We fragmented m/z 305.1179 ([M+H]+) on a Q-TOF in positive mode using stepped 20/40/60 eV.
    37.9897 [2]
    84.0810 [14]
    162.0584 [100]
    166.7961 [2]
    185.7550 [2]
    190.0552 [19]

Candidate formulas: C12H17F5O3 (+2.8 ppm), C12H20N2O5S (+4.4 ppm), C12H20F4O2S (-4.6 ppm), C9H18F2N2O7 (+7.9 ppm); 49 CHNOPSFCl formulas within 10 ppm
Based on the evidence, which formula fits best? C12H20N2O5S
Identify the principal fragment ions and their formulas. 190.0552 C7H12NO3S+; 162.0584 C6H12NO2S+; 84.0810 C5H10N+
What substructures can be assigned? carboxylic acid, amide, sulfonamide, piperidine
Propose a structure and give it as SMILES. CS(=O)(=O)N1CCCC(C(=O)N(CC(=O)O)C2CC2)C1
Identified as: 2-[N-cyclopropyl-1-(1-methanesulfonylpiperidin-3-yl)formamido]acetic acid
